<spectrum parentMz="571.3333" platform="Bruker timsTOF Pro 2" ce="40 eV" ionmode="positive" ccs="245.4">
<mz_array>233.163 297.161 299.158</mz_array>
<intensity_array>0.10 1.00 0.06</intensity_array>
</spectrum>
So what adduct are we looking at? [2M+Na]+. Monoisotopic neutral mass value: 274.1715. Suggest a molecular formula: C13H26N2O2S. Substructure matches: urea. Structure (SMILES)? CC(CS(C)=O)NC(=O)NCCC1CCCCC1. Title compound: 1-(2-cyclohexylethyl)-3-(1-methanesulfinylpropan-2-yl)urea.
